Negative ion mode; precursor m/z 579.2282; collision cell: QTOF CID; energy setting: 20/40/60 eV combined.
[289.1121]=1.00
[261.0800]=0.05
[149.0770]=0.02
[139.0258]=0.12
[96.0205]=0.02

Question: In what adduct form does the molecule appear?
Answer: [2M-H]-
Question: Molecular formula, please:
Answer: C14H15FN4O2
Question: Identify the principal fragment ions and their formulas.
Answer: 139.0258 C4H3N4O2-
Question: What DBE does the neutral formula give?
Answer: 9
Question: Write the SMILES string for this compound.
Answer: O=C(NCc1n[nH]c(=O)[nH]1)C1(c2cccc(F)c2)CCC1
